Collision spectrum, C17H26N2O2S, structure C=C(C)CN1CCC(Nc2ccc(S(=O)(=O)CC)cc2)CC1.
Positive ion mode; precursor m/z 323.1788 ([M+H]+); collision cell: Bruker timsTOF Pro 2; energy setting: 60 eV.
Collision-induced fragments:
Big peaks (> 30 %): 82.066	84.082	108.082	138.129
Mid-size peaks (5–30 %): 67.055	68.050	70.066	77.040	79.055	80.051	81.071	91.055	93.058	94.066	96.081	97.089	110.097	122.098	123.104	136.113
